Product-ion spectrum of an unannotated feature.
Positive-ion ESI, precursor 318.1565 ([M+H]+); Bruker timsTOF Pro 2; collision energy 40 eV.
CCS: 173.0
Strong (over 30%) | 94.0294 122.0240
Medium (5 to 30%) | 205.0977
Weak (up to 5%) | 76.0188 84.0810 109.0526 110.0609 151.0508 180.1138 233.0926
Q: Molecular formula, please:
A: C15H19N5O3
Q: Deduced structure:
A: n1cc(O)cc(C(=O)N2CCCC(c3nc(N(C)C)no3)C2)c1
Q: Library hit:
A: 5-{3-[3-(dimethylamino)-1,2,4-oxadiazol-5-yl]piperidine-1-carbonyl}pyridin-3-ol
